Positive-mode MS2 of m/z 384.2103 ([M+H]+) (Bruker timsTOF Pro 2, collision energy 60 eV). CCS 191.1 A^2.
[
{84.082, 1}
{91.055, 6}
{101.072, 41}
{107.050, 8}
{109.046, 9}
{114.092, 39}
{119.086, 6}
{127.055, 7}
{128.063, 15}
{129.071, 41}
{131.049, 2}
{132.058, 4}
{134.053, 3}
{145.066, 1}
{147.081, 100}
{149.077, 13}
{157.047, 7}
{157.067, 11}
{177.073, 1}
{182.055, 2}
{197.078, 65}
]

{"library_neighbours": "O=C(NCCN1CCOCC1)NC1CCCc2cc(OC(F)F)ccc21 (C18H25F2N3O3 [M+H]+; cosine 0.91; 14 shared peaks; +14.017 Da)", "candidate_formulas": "C19H27F2N3O3 (+2.5 ppm), C9H25F4N9O3 (+3.6 ppm), C19H27F6N (-4.6 ppm), C14H25F4N7O (-6.9 ppm); 54 CHNOPSFCl formulas within 10 ppm", "formula": "C19H27F2N3O3", "smiles": "CN(CCN1CCOCC1)C(=O)NC1CCCc2cc(OC(F)F)ccc21"}
